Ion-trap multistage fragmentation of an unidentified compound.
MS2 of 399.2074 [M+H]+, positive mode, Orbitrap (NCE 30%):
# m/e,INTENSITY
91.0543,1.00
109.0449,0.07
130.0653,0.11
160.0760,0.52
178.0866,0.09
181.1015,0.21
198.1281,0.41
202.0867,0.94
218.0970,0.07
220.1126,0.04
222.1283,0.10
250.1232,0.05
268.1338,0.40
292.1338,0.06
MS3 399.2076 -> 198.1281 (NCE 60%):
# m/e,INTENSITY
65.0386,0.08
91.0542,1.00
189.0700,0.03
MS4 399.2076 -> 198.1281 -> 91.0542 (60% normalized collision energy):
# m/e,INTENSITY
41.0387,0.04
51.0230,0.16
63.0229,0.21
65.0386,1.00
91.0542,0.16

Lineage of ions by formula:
C26H27N2O2+ -(C12H11NO2)-> C14H16N+ -(C7H9N)-> C7H7+
{"formula": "C26H26N2O2", "name": "TRPM8 antagonist 2", "smiles": "COC(=O)C(Cc1c[nH]c2ccccc12)N(Cc1ccccc1)Cc1ccccc1"}
